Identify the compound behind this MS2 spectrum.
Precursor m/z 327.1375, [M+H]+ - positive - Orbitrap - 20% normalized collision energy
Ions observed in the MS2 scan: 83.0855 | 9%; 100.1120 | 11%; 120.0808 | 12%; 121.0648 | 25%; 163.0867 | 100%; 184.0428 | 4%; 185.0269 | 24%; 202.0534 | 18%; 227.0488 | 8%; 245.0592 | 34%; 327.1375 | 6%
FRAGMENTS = 245.0592 C9H13N2O4S+, 227.0488 C9H11N2O3S+, 202.0534 C8H12NO3S+, 185.0269 C8H9O3S+, 184.0428 C8H10NO2S+, 121.0648 C8H9O+, 100.1120 C6H14N+, 83.0855 C6H11+
FORMULA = C15H22N2O4S
RDBE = 6
CLASS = Benzenoids > Benzene and substituted derivatives > Benzenesulfonamides
GROUPS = alcohol; sulfonamide; urea; benzene ring
SMILES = CC(O)c1ccc(S(=O)(=O)NC(=O)NC2CCCCC2)cc1
NAME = Hydroxyhexamide
